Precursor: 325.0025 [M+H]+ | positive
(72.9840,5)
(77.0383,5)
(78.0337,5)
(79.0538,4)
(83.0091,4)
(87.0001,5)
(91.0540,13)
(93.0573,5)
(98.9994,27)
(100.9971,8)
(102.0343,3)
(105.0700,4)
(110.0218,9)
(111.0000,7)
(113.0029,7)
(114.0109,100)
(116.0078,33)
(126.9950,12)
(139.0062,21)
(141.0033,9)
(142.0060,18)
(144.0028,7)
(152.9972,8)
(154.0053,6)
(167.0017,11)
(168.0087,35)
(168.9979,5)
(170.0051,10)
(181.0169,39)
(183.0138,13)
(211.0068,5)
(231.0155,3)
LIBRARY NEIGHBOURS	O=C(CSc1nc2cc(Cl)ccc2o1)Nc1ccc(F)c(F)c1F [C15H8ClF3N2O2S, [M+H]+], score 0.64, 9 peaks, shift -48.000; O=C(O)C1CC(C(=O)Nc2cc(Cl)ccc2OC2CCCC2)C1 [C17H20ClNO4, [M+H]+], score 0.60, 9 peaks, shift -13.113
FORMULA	C11H8ClF3N2O2S
FRAGMENTS	154.0053 C7H5ClNO+; 110.0218 C3H3F3N+; 102.0343 C7H4N+; 83.0091 C2H2F3+; 77.0383 C6H5+
GROUPS	amide; thioether; benzene ring; trifluoromethyl; aryl chloride
NAME	2-[(5-chloro-1,3-benzoxazol-2-yl)sulfanyl]-N-(2,2,2-trifluoroethyl)acetamide
SMILES	O=C(CSc1nc2cc(Cl)ccc2o1)NCC(F)(F)F
INSTRUMENT	Bruker timsTOF Pro 2
COLLISION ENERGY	60 eV
CCS	162.1
